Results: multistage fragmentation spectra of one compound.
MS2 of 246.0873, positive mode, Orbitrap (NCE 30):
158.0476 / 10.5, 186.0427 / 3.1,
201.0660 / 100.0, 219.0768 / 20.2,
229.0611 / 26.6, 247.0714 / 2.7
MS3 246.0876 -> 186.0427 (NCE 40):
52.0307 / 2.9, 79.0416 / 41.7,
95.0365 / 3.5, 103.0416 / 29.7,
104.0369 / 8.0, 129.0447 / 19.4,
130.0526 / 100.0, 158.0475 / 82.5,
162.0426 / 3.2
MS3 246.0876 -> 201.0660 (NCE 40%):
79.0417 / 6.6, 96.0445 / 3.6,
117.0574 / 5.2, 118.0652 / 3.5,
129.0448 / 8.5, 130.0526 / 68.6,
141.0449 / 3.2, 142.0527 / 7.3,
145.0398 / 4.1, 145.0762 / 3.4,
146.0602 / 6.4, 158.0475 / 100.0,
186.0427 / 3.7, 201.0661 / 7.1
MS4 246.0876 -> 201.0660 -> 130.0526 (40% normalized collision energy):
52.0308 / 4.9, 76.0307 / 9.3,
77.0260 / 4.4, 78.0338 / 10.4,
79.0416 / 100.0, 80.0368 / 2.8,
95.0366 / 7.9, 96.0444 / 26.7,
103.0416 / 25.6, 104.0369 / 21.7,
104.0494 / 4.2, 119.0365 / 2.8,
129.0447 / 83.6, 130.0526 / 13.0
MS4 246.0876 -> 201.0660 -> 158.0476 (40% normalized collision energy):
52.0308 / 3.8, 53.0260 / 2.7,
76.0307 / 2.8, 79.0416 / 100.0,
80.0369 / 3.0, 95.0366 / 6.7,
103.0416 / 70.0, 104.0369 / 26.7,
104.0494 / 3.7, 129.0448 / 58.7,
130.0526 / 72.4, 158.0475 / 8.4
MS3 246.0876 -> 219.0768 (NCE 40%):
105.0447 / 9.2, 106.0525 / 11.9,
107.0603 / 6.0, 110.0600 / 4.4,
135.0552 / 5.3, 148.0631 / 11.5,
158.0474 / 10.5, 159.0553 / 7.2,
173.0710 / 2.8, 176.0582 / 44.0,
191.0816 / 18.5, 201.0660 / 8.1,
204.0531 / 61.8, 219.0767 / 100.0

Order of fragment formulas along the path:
C12H12N3O3+ -(C2H6NO)-> C10H6N2O2+
C12H12N3O3+ -(CH3NO)-> C11H9N2O2+ -(C2H3O)-> C9H6N2O+
C12H12N3O3+ -(CHN)-> C11H11N2O3+
Which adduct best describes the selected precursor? [M+H]+
Elemental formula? C12H11N3O3
Which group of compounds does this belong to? Pyridines and derivatives / Bipyridines and oligopyridines
Inferred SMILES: COc1cc(C(N)=O)nc(-c2ccccn2)c1O
Title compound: Dipyrimicin B
